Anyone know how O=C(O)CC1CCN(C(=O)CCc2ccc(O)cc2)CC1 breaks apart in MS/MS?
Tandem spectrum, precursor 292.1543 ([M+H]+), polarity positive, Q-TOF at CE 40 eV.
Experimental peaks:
<peaks>
77.0391 [5] <C6H5+>
82.0656 [27] <C5H8N+>
83.0493 [4] <C5H7O+>
107.0496 [100] <C7H7O+>
121.0657 [3] <C8H9O+>
126.0921 [15] <C7H12NO+>
144.1027 [20] <C7H14NO2+>
</peaks>
